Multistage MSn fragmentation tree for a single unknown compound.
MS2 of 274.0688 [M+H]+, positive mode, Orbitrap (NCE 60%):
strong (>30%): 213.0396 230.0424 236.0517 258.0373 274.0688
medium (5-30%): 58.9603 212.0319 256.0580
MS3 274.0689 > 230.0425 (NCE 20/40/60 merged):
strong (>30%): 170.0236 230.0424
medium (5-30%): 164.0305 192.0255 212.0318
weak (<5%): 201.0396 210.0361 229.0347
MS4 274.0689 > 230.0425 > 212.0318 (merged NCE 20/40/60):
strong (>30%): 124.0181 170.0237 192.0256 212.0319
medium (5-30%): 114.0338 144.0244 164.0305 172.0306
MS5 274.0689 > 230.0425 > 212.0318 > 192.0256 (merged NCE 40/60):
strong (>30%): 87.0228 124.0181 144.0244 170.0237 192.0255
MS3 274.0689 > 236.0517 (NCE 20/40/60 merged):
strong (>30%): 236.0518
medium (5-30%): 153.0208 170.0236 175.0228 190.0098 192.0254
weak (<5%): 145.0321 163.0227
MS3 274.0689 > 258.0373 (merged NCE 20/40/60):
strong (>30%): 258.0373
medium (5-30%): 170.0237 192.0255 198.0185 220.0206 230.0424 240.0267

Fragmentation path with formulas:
C12H11F3NO3+ -(C2H4O)-> C10H7F3NO2+ -(H2O)-> C10H5F3NO+ -(FH)-> C10H4F2NO+
C12H11F3NO3+ -(FH3O)-> C12H8F2NO2+
C12H11F3NO3+ -(CH4)-> C11H7F3NO3+
Formula	C12H10F3NO3
Smiles	COc1cc2[nH]c(=O)cc(C(F)(F)F)c2cc1OC
